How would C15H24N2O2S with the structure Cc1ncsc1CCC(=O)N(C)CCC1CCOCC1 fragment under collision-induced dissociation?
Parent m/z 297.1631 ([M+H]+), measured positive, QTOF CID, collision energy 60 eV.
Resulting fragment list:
mz = { 65.0392, 67.0552, 70.9958, 82.0656, 85.0110, 92.0502, 95.0857, 98.0062, 99.0268, 100.0223, 110.0607, 112.0220, 113.0962, 126.0376, 154.0325 };
intensity = { 2, 3, 3, 2, 27, 5, 4, 4, 7, 11, 4, 100, 5, 49, 22 };
annotation = ["C5H5+", "C5H7+", "", "C5H8N+", "", "C6H6N+", "C7H11+", "C4H4NS+", "", "C4H6NS+", "C6H8NO+", "C5H6NS+", "C7H13O+", "C6H8NS+", "C7H8NOS+"]
Ion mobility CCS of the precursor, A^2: 163.9
